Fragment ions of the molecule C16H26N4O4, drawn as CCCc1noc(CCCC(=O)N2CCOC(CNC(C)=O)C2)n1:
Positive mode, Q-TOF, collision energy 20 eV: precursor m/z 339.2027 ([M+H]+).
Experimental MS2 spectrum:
**above 30% of base peak** 339.2038	181.0983
**5-30%** 297.1917	159.1137	139.0515
**below 5%** 280.1669	255.1353
